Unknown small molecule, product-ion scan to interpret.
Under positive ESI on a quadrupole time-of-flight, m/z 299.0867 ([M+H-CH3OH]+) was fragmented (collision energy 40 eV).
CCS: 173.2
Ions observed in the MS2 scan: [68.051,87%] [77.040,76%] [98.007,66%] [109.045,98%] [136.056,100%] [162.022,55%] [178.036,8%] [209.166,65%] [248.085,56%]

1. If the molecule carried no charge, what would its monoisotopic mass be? 330.1050
2. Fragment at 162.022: C5H8NO3S+
3. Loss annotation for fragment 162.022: C8H8FN
4. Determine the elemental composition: C14H19FN2O4S
5. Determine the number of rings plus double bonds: 6
6. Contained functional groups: methoxy, urea, benzene ring, aryl fluoride
7. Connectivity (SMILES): COCc1cc(CNC(=O)N2CCS(=O)(=O)CC2)ccc1F
